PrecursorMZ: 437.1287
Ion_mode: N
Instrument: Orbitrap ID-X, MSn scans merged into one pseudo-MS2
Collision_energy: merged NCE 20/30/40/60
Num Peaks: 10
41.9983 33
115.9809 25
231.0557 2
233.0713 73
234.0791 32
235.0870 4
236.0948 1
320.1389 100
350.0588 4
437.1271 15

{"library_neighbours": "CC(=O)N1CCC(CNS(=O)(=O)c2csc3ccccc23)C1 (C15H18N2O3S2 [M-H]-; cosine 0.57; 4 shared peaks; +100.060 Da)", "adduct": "[M-H]-", "neutral_mass": "438.1362", "formula": "C22H22N4O4S", "fragments": "320.1389 C19H18N3O2-, 115.9809 C3H2NO2S-, 41.9983 CNO-", "smiles": "O=C1Nc2ccc(CN3C(=O)CSC3=O)cc2C1=Cc1cc(CN2CCOCC2)c[nH]1"}
